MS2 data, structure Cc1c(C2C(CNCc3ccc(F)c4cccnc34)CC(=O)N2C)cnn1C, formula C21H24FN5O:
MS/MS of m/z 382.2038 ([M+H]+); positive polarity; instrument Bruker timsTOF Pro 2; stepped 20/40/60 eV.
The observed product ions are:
133.045 [27]
160.056 [1000] C10H7FN+
189.083 [308] C11H10FN2+
351.162 [71] C20H20FN4O+
382.205 [110] C21H25FN5O+
